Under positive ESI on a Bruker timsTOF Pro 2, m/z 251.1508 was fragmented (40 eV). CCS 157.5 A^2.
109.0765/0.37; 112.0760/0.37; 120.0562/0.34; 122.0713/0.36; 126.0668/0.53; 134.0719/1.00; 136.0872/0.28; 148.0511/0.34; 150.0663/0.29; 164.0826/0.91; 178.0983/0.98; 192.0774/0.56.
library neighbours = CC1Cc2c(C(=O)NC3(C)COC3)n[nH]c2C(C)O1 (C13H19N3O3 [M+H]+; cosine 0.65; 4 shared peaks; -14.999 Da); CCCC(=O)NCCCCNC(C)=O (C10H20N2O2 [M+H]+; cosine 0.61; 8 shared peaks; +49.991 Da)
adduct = [M+H]+
formula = C12H18N4O2
fragments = 178.0983 C9H12N3O+; 164.0826 C8H10N3O+; 134.0719 C7H8N3+
smiles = CCOc1cncc(NC2CCC(=O)N(C)C2)n1
